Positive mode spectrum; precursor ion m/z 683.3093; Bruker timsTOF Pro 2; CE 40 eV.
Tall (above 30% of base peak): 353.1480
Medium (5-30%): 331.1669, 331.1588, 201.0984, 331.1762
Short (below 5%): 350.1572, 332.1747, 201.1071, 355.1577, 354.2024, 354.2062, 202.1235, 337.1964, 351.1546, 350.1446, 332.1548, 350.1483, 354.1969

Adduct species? [2M+Na]+. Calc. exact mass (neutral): 330.1593. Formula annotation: C19H18N6. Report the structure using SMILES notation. N#Cc1cccnc1NC1CCc2nnc(Cc3ccccc3)n2C1.
